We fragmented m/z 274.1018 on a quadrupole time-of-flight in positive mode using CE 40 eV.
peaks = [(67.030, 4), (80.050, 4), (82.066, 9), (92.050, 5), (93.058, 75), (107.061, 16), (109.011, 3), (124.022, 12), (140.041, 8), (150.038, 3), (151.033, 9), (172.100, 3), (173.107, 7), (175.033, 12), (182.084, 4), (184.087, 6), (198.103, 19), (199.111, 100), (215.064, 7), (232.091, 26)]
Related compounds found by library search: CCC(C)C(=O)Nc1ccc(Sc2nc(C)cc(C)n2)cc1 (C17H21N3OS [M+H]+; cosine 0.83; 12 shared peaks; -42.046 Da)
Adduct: [M+H]+
Exact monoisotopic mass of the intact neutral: 273.0936
Candidate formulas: C12H20NO2PS (-2.6 ppm), C14H15N3OS (+3.4 ppm), C8H18Cl2FN5 (+8.0 ppm), C16H16ClNO (+9.1 ppm), C7H12FN9S (+9.1 ppm); 28 CHNOPSFCl formulas within 10 ppm
Identify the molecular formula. C14H15N3OS
Loss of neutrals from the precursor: C2H2O (ketene) to 232.091
Structure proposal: O=C(C)Nc1ccc(Sc2nc(C)cc(C)n2)cc1
